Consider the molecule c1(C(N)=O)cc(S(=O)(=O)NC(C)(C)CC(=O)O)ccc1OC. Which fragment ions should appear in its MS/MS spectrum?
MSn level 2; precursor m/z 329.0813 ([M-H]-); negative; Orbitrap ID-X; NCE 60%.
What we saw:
major at m/z 41.9981,79.9807,107.0373,156.0121,170.9991,186.0225.
moderate at m/z 63.9619.
